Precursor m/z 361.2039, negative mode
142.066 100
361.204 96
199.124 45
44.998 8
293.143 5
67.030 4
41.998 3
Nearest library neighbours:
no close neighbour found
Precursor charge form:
[M-H]-
Formula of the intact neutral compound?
C22H26N4O
Annotate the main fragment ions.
199.124 C13H15N2-, 142.066 C10H8N-, 67.030 C3H3N2-
What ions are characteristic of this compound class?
41.998 = cyanate
Calculate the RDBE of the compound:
12
Can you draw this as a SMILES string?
c1cccc2c(C3CCN(C(=O)c4ccnn4C4CCCC4)CC3)c[nH]c12
Instrument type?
Orbitrap ID-X
Which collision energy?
merged NCE 20/60
